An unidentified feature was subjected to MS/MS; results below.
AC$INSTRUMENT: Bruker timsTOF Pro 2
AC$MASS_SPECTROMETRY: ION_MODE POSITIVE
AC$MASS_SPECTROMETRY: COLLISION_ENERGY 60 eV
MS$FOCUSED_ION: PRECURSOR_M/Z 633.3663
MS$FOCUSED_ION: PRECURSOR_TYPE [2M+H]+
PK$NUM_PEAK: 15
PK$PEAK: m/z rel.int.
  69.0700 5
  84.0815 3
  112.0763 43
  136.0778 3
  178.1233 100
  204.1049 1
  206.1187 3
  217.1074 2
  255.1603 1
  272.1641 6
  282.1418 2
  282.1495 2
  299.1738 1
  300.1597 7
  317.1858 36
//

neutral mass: 316.1787
precursor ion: C36H49N4O6+
fragments: 317.1858 C18H25N2O3+; 300.1597 C18H22NO3+; 272.1641 C17H22NO2+; 206.1187 C12H16NO2+; 178.1233 C11H16NO+; 112.0763 C6H10NO+; 84.0815 C5H10N+; 69.0700 C5H9+
formula: C18H24N2O3
rdbe: 8
groups: amide, lactam, methoxy, benzene ring
smiles: COc1ccc2c(c1)CCCCN2C(=O)C1CCCCC(=O)N1
name: 7-(7-methoxy-2,3,4,5-tetrahydro-1H-1-benzazepine-1-carbonyl)azepan-2-one
